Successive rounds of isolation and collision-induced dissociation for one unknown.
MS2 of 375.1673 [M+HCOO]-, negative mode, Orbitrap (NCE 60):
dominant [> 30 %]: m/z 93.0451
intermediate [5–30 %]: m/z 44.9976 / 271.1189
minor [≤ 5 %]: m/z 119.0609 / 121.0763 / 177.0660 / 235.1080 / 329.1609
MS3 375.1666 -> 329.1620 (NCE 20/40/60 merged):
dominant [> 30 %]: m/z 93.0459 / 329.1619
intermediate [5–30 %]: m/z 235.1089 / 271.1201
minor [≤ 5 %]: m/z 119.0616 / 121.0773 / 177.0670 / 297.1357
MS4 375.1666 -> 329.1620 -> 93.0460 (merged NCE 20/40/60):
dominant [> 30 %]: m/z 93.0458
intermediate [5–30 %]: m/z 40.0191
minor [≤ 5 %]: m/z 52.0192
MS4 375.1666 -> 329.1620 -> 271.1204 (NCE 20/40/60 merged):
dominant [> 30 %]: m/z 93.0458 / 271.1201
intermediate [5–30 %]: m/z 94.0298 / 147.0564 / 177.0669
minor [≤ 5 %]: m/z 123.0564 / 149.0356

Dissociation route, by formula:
C18H23N4O5- -(CH2O2)-> C17H21N4O3- -(C12H16N2O3)-> C5H5N2-
C18H23N4O5- -(CH2O2)-> C17H21N4O3- -(C3H6O)-> C14H15N4O2-
1. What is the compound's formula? C17H22N4O3
2. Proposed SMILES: C1(C(=O)NCc2ccnc(OCCOC)c2)CCc2nc[nH]c2C1
